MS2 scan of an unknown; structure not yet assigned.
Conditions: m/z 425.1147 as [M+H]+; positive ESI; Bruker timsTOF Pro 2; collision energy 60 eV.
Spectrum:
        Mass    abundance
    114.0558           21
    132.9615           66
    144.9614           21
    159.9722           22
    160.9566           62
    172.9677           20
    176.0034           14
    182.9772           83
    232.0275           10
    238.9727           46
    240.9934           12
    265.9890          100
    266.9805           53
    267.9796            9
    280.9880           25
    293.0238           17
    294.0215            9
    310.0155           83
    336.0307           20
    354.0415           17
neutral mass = 424.1069
precursor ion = C19H23Cl2N4O3+
fragments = 310.0155 C13H10Cl2N3O2+; 265.9890 C11H6Cl2N3O+; 132.9615 C5H3Cl2+
formula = C19H22Cl2N4O3
rdbe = 10
groups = amide; alcohol; tertiary amine; benzene ring; piperazine; aryl chloride
smiles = CC1(C)CN(C(=O)c2ccc(Oc3cccc(Cl)c3Cl)nn2)CCN1CCO
